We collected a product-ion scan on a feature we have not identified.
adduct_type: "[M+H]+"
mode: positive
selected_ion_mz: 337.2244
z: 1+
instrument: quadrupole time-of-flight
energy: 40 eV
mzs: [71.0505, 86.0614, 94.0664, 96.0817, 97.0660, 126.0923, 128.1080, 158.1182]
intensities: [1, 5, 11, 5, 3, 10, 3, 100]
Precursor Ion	C17H29N4O3+
Formula	C17H28N4O3
Groups	amide; methoxy; tertiary amine; pyrrolidine; pyrazole
Smiles	COCC1CC(OC)CN1CC(=O)Nc1ccnn1C1CCCC1
Name	N-(1-cyclopentyl-1H-pyrazol-5-yl)-2-[(2S,4R)-4-methoxy-2-(methoxymethyl)pyrrolidin-1-yl]acetamide
